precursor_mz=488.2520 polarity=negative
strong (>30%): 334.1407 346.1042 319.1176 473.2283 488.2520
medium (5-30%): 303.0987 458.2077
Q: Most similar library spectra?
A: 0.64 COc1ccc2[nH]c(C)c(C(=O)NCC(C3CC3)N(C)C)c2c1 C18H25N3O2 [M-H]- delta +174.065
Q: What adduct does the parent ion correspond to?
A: [M-H]-
Q: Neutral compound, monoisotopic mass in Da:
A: 489.2601
Q: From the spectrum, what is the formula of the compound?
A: C25H31N9O2
Q: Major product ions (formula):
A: 473.2283 C24H27N9O2-, 346.1042 C17H12N7O2-, 334.1407 C17H16N7O-, 303.0987 C16H11N6O-
Q: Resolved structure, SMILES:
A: COc1nn(C)cc1Nc1nccc(-c2c[nH]c3c(NC(=O)C(C)N4CCN(C)CC4)cccc23)n1
Q: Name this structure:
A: golidocitinib
Q: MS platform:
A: Orbitrap ID-X
Q: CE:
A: 45% (normalized)
